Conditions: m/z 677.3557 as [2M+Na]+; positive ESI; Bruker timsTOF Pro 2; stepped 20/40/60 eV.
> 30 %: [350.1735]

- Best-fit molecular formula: C20H25NO3
